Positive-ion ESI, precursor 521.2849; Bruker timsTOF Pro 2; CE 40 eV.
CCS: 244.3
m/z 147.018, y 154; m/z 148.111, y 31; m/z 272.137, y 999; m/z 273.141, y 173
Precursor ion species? [2M+Na]+
Which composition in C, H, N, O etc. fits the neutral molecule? C13H19N3O2
Label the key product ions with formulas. 272.137 C13H19N3NaO2+, 147.018 C5H4N2NaO2+
Which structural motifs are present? urea; piperidine
Elucidated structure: o1nc(NC(=O)N2CCC3(CCC3)CC2)cc1C
Name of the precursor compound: N-(5-methyl-1,2-oxazol-3-yl)-7-azaspiro[3.5]nonane-7-carboxamide
